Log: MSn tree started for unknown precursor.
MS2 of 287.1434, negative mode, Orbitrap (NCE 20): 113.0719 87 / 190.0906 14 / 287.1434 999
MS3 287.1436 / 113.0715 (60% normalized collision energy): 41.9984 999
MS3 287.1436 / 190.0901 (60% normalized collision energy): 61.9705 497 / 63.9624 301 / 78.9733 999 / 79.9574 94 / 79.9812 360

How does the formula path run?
C13H23N2O3S-, minus C8H14O2S gives C5H9N2O-
C13H23N2O3S-, minus C5H7NO gives C8H16NO2S-
{"adduct": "[M-H]-", "formula": "C13H24N2O3S", "smiles": "O=C1CC(CNS(=O)(=O)CCC2CCCCC2)CN1"}
